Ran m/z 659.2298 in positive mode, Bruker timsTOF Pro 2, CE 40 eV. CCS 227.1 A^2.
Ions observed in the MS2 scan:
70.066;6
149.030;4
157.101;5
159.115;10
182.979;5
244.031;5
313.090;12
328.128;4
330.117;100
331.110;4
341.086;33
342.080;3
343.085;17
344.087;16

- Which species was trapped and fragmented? [2M+H]+
- Give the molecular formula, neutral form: C13H14F3N5O2
- Assign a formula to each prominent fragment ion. 330.117 C13H15F3N5O2+, 70.066 C4H8N+
- Can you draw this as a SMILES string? NC1CCN(C(=O)c2cc(Cn3ccc(C(F)(F)F)n3)on2)C1
